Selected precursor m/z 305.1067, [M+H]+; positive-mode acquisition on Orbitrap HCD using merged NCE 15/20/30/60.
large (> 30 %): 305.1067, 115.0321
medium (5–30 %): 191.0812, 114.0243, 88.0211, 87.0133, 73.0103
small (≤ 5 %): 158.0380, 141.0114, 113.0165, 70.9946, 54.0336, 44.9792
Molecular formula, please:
C14H16N4O2S
Putative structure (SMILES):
CCOc1ccccc1C=NNC(=O)c1sc(N)nc1C
